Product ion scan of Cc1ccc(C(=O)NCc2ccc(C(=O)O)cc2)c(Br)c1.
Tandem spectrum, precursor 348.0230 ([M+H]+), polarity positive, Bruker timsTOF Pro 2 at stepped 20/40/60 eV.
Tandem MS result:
high (above 30% of base peak): [107.050 [C7H7O+], 135.044 [C8H7O2+], 348.023 [C16H15BrNO3+]]
mid (5-30%): [77.039 [C6H5+], 196.960 [C8H6BrO+]]
low (below 5%): [79.055 [C6H7+], 168.965 [C7H6Br+], 195.976 [C8H7BrN+], 330.010 [C16H13BrNO2+]]
